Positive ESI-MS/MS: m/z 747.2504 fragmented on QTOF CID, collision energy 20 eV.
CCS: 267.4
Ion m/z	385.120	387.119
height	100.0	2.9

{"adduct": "[2M+Na]+", "formula": "C18H22N2O4S"}
